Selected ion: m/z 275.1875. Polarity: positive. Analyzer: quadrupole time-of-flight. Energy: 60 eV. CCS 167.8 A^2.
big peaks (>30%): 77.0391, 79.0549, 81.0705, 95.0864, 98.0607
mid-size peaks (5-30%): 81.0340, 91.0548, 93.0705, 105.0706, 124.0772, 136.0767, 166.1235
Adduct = [M+H]+
Neutral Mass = 274.1794
Formula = C15H22N4O
Fragments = 98.0607 C5H8NO+, 95.0864 C7H11+, 81.0705 C6H9+, 79.0549 C6H7+, 77.0391 C6H5+
Smiles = O=C(NCCn1cnnc1C1CC1)C1CC12CCCC2
